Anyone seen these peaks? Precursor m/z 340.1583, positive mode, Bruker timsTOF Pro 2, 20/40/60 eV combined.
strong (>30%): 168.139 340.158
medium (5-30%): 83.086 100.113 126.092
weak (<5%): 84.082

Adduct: [M+H]+
Formula: C17H25NO4S
Smiles: CC1CCN(C(=O)CCCOc2ccc(S(C)(=O)=O)cc2)CC1
